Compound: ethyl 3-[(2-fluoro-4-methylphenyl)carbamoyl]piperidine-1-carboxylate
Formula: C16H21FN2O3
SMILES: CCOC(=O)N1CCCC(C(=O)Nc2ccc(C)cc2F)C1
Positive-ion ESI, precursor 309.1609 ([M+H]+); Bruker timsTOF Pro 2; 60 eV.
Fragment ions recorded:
65.0389 [2.2] C5H5+; 67.0543 [6.5] C5H7+; 77.0387 [10.4] C6H5+; 82.0653 [8.4] C5H8N+; 84.0809 [100.0] C5H10N+; 91.0537 [2.8] C7H7+; 95.0291 [3.1] C6H4F+; 97.0451 [21.8] C6H6F+; 104.0491 [4.9] C7H6N+; 109.0452 [2.2] C7H6F+; 112.0759 [5.1] C6H10NO+; 112.1122 [4.3] C7H14N+; 124.0563 [52.1] C7H7FN+; 128.0711 [8.6] C6H10NO2+; 138.0719 [7.3] C8H9FN+; 160.0568 [3.1] C10H7FN+
